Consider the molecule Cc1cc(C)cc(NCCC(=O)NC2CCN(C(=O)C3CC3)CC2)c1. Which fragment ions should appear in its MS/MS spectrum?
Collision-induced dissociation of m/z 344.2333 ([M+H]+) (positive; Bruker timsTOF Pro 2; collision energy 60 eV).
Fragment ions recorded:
143.119 | 3 <C7H15N2O+>; 134.097 | 100 <C9H12N+>; 119.074 | 7 <C8H9N+>; 118.066 | 3 <C8H8N+>; 107.086 | 8 <C8H11+>; 106.078 | 10 <C8H10+>; 105.071 | 24 <C8H9+>; 103.055 | 5 <C8H7+>; 91.055 | 12 <C7H7+>; 84.082 | 10 <C5H10N+>; 79.055 | 6; 77.040 | 7 <C6H5+>
Collision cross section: 186.8
